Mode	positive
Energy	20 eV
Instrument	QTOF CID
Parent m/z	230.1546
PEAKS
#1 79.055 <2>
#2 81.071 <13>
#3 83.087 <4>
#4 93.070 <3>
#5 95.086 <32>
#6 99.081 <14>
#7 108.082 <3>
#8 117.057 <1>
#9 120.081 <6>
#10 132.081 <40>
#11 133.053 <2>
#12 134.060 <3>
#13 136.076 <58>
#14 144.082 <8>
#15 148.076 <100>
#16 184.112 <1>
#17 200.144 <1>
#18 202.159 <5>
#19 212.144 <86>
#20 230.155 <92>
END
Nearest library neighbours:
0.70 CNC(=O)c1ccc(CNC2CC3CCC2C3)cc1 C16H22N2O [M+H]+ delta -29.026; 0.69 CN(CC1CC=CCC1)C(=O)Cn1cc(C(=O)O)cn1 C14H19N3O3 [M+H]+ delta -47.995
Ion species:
[M+H-NH3]+
Deduce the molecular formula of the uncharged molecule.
C15H22N2O
Major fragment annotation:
212.144 C15H18N+; 148.076 C9H10NO+; 136.076 C8H10NO+; 132.081 C9H10N+; 95.086 C7H11+
Can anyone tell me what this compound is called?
2-[(cyclohexylmethyl)amino]-6-methylbenzamide
What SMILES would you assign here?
NC(=O)c1c(C)cccc1NCC1CCCCC1
